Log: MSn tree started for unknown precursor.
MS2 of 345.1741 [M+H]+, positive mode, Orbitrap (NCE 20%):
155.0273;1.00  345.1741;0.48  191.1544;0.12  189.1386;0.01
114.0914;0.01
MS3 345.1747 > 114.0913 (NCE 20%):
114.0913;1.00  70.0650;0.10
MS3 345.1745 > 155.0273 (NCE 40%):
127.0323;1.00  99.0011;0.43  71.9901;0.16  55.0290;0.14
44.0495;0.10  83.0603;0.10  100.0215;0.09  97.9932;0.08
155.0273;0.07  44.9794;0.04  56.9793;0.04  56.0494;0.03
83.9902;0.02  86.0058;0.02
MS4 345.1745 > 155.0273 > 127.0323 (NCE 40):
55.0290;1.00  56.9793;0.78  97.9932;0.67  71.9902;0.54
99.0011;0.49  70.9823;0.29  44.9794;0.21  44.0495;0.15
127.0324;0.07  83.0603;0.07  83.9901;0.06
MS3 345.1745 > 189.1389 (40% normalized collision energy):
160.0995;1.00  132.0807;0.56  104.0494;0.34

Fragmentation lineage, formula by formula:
C18H25N4OS+ -(C12H13N3S)-> C6H12NO+
C18H25N4OS+ -(C12H18N2)-> C6H7N2OS+ -(CO)-> C5H7N2S+
C18H25N4OS+ -(C6H8N2OS)-> C12H17N2+
Molecular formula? C18H24N4OS. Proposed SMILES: CCNc1ncc(C(=O)N2CCN(c3ccccc3)CC2CC)s1.
